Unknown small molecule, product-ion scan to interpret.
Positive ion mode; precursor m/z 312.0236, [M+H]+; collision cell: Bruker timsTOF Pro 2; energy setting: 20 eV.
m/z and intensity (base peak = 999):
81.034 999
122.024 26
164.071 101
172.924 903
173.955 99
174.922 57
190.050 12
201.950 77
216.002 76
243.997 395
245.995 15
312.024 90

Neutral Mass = 311.0157
Precursor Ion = C13H15BrNO3+
Fragments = 243.997 C9H11BrNO2+; 173.955 C5H5BrNO+; 172.924 C5H2BrO2+; 164.071 C9H10NO2+; 81.034 C5H5O+
Formula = C13H14BrNO3
Rdbe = 7
Groups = amide; furan; aryl bromide
Smiles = CC(C)N(Cc1ccco1)C(=O)c1coc(Br)c1
